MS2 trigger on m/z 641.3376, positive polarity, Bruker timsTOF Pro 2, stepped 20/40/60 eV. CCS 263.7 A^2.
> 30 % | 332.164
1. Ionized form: [2M+Na]+
2. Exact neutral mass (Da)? 309.1740
3. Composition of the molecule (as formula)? C17H24FNO3
